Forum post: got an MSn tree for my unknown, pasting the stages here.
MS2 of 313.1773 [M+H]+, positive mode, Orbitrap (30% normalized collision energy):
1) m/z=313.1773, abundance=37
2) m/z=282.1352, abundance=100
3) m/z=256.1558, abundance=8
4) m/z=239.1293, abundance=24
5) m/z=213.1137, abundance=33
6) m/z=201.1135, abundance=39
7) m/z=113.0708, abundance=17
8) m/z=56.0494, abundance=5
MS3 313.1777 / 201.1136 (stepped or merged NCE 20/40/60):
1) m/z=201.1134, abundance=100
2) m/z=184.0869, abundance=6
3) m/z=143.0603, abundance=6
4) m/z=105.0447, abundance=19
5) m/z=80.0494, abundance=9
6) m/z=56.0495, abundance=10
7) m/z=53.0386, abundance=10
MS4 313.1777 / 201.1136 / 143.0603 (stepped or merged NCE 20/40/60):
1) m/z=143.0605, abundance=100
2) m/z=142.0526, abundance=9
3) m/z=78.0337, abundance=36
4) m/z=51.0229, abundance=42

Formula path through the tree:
C16H21N6O+, minus C5H8N2O gives C11H13N4+, minus C2H6N2 gives C9H7N2+
What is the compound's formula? C16H20N6O. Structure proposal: CNC(=O)NC1CN(c2nc(-c3ccncc3)nc(C)c2C)C1.
